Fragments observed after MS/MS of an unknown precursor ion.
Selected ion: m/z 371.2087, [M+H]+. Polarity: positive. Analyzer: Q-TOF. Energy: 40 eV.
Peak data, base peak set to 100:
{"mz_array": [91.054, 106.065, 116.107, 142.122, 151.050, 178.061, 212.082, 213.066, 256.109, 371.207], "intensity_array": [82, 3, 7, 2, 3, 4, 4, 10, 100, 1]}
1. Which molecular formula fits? C20H26N4O3
2. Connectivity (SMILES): c1cccc(Cn2nc(C(=O)NCCN3CCOC(C)(C)C3)ccc2=O)c1
